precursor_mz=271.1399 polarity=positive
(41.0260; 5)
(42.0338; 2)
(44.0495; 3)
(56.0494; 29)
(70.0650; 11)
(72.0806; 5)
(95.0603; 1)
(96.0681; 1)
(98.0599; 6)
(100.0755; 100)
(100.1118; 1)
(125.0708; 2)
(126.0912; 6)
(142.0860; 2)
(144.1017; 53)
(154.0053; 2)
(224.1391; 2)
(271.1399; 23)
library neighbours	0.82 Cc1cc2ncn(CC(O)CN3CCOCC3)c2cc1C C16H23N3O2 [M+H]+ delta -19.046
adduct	[M+H]+
neutral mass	270.1328
formula	C11H18N4O4
precursor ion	C11H19N4O4+
diagnostic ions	100.0755 = methylene-morpholinium
rdbe	5
class	Organoheterocyclic compounds > Azoles > Imidazoles
smiles	Cc1ncc([N+](=O)[O-])n1CC(O)CN1CCOCC1
name	Morinidazole (R enantiomer)
instrument	Orbitrap ID-X, MSn scans merged into one pseudo-MS2
collision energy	NCE 20/30/40/60 merged
